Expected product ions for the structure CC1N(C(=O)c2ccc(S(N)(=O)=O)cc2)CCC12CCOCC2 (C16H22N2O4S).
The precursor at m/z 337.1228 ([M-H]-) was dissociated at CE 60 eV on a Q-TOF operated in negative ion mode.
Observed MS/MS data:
Peak m/z | norm. int.
---: | ---:
92.051 | 100
273.162 | 27
117.046 | 16
120.046 | 10
90.035 | 9
155.004 | 8
119.037 | 8
91.043 | 7
161.072 | 6
118.067 | 6
134.048 | 5
79.981 | 5
77.965 | 4
147.058 | 4
118.030 | 3
93.034 | 3
274.144 | 3
175.088 | 2
213.105 | 2
78.974 | 2
